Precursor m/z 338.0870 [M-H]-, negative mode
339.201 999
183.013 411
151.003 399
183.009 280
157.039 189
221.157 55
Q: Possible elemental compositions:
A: C16H18FNO4S (+0.6 ppm), C11H16ClF6N3 (+1.7 ppm), C11H21F4NO2S2 (-2.1 ppm), C14H21ClF2NO2P (-7.0 ppm), C15H21Cl2F2NO (-7.5 ppm); 69 CHNOPSFCl formulas within 10 ppm
Q: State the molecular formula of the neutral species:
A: C16H18FNO4S
Q: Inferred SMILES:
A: CCOC(=O)C(CCOC)NC(=O)c1cc2cc(F)ccc2s1
Q: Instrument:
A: Bruker timsTOF Pro 2
Q: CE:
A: stepped 20/40/60 eV
Q: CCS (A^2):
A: 201.3
